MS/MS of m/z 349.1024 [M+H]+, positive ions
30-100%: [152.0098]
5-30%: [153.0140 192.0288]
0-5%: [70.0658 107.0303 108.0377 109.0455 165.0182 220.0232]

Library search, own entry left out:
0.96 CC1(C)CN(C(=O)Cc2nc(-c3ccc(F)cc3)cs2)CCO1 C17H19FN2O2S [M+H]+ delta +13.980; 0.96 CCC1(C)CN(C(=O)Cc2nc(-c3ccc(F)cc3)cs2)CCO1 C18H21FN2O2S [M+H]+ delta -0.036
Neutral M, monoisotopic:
348.0944
Formula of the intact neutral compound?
C17H17FN2O3S
MS2 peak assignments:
220.0232 C11H7FNOS+, 192.0288 C10H7FNS+, 70.0658 C4H8N+
Diagnostic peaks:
70.0658 = pyrrolinium (proline/pyrrolidine immonium)
Structure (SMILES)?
COC(=O)C1CCCN1C(=O)Cc1nc(-c2ccc(F)cc2)cs1
Name:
methyl 1-{2-[4-(4-fluorophenyl)-1,3-thiazol-2-yl]acetyl}pyrrolidine-2-carboxylate
Instrument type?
Bruker timsTOF Pro 2
Which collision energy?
60 eV
Collision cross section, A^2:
180.6
